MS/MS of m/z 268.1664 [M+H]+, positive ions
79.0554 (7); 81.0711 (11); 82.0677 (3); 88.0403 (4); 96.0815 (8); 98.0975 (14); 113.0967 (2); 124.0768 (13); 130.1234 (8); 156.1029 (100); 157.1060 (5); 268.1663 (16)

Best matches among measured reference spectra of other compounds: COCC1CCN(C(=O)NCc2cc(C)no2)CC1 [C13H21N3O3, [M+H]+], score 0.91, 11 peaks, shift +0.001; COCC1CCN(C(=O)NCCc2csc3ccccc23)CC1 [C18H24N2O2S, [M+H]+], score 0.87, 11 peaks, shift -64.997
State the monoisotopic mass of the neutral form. 267.1583
What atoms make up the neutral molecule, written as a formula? C13H21N3O3
Major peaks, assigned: 156.1029 C8H14NO2+, 130.1234 C7H16NO+, 124.0768 C7H10NO+, 98.0975 C6H12N+, 96.0815 C6H10N+, 81.0711 C6H9+, 79.0554 C6H7+
Please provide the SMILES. COCC1CCN(C(=O)Nc2c(C)noc2C)CC1
MS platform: Bruker timsTOF Pro 2
Collision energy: stepped 20/40/60 eV
CCS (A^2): 164.9
